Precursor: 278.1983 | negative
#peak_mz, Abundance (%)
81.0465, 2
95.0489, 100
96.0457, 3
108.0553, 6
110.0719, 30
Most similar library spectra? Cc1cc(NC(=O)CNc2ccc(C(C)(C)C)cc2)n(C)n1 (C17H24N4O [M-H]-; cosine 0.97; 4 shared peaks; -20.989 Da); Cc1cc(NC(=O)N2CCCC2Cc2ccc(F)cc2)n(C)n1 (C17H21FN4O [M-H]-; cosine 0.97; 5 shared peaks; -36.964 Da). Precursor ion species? [M-H]-. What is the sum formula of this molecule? C14H25N5O. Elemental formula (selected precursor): C14H24N5O-. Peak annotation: 110.0719 C5H8N3-, 108.0553 C5H6N3-. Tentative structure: CCC(CNC(=O)Nc1cc(C)nn1C)N1CCCC1. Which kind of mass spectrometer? Bruker timsTOF Pro 2. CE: 60 eV. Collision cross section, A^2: 176.5.
